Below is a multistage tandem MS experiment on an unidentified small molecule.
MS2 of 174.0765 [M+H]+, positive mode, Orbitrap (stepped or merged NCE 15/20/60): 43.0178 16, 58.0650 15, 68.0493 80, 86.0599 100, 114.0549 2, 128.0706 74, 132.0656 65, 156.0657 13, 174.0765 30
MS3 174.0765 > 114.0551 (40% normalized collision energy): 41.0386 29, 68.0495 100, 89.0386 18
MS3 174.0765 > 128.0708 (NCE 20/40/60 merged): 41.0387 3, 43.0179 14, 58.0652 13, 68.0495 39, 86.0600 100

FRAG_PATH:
C7H12NO4+ -(C2H4O2)-> C5H8NO2+
C7H12NO4+ -(CH2O2)-> C6H10NO2+
{"formula": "C7H11NO4", "smiles": "CC(=O)N1CC(O)CC1C(=O)O", "name": "Oxaceprol"}
